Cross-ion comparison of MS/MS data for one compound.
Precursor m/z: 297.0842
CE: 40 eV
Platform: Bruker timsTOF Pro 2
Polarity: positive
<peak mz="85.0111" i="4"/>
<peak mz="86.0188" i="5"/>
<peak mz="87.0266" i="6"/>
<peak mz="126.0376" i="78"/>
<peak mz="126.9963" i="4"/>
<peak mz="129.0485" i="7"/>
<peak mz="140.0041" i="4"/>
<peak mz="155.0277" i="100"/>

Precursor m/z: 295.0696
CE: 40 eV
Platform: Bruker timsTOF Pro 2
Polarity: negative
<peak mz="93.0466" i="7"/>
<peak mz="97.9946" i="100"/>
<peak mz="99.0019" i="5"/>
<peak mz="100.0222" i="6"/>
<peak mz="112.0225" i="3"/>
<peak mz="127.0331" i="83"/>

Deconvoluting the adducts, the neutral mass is 296.0769 from 297.0842 as [M+H]+, 296.0769 from 295.0696 as [M-H]-.
Provide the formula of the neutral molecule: C12H16N4OS2. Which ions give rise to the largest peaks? from the [M-H]- precursor, 127.0331 C5H7N2S-, 100.0222 C4H6NS-, 99.0019 C3H3N2S-, 97.9946 C3H2N2S-. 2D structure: CCc1cnc(NC(=O)NCc2nc(C)c(C)s2)s1. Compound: 1-[(4,5-dimethyl-1,3-thiazol-2-yl)methyl]-3-(5-ethyl-1,3-thiazol-2-yl)urea.
